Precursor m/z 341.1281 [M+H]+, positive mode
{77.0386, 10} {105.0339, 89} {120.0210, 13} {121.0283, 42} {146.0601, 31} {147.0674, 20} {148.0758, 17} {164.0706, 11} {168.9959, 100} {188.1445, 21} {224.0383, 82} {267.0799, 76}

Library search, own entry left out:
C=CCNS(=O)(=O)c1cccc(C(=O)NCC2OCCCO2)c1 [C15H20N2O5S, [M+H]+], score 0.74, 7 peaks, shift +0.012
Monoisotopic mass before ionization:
340.1205
Determine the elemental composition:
C14H20N4O4S
What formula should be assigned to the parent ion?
C14H21N4O4S+
Assign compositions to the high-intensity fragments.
267.0799 C12H15N2O3S+, 224.0383 C10H10NO3S+, 168.9959 C7H5O3S+, 146.0601 C9H8NO+, 105.0339 C7H5O+
Any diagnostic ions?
105.0339 = benzoyl; 77.0386 = phenyl
Degrees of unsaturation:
7
What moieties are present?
amide; sulfonamide; urea; benzene ring
Canonical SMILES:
C=CCNS(=O)(=O)c1cccc(C(=O)NCCNC(=O)NC)c1
MS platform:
Bruker timsTOF Pro 2
CE:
40 eV
CCS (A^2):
187.5
